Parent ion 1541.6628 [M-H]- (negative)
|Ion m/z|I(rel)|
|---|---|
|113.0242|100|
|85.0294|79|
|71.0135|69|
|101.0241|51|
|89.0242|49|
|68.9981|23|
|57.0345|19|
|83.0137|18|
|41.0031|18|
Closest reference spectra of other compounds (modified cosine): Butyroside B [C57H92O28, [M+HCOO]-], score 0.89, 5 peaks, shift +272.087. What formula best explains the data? C70H110O37. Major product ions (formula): 113.0242 C5H5O3-; 101.0241 C4H5O3-; 89.0242 C3H5O3-; 85.0294 C4H5O2-; 71.0135 C3H3O2-. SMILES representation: CC1OC(OC2C(C)OC(OC(=O)C34CCC(C)(C)CC3C3=CCC5C6(C)CCC(OC7OC(C(=O)O)C(O)C(OC8OCC(O)C(O)C8O)C7OC7OC(CO)C(O)C(O)C7O)C(C)(C=O)C6CCC5(C)C3(C)CC4O)C(OC3OC(CO)C(O)C(O)C3O)C2O)C(O)C(O)C1OC1OCC(O)C(O)C1O. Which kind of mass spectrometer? Orbitrap ID-X, MSn scans merged into one pseudo-MS2. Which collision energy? NCE 20/40/45/60 merged.
